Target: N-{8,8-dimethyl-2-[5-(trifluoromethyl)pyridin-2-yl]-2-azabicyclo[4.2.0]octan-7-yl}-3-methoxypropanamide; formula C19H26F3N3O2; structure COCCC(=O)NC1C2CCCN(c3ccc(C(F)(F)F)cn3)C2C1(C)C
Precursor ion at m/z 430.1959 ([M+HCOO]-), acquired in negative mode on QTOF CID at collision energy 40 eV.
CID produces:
STRONG [30-100%]: 161.0329, 384.1889
MEDIUM [5-30%]: 102.0544, 352.1615, 352.1690
WEAK [0-5%]: 125.0966, 156.1019
Ion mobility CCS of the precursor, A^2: 213.8
